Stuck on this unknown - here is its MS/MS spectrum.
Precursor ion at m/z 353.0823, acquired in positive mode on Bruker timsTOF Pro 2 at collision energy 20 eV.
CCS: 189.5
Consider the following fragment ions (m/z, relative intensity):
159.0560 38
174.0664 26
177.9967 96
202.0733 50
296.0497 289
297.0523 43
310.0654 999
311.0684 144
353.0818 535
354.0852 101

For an [M+H]+ ion, the uncharged species has mass 353.0823 - 1.0073 = 352.0750 Da.
Mass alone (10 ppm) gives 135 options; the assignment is C16H12N6O2S, error +2.2 ppm, RDBE 14.
Proposed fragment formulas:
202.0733 C9H8N5O+, loss of C7H5NOS
177.9967 C8H4NO2S+, loss of C8H9N5
159.0560 C9H7N2O+, loss of C7H6N4OS
Candidate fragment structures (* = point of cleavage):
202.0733 *C(=O)Nc1cccc(-c2nnnn2C)c1
177.9967 *C(=O)c1cc(-c2cccs2)on1
Formula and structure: C16H12N6O2S; Cn1nnnc1-c1cccc(NC(=O)c2cc(-c3cccs3)on2)c1
